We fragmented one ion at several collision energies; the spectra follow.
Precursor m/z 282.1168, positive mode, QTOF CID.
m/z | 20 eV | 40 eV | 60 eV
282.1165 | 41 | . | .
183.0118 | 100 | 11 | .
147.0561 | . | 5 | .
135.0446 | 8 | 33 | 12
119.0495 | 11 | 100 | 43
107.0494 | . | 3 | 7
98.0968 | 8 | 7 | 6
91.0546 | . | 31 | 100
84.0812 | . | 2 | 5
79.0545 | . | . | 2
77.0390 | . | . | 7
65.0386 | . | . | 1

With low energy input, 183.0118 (C8H7O3S+) is the prominent product ion; with high energy input, 91.0546 (C7H7+) is.
{"adduct": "[M+H]+", "formula": "C14H19NO3S", "smiles": "CC1CCCN(S(=O)(=O)c2ccc3c(c2)CCO3)C1"}
